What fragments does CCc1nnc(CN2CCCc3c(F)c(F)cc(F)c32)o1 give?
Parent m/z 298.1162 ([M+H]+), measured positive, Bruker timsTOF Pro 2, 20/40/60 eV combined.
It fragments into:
145.026=14 [C7H4F3+]
171.029=7 [C8H4F3N+]
172.037=10 [C8H5F3N+]
180.062=4 [C10H8F2N+]
184.037=13 [C9H5F3N+]
185.044=7 [C9H6F3N+]
200.069=100 [C10H9F3N+]
CCS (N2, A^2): 163.9
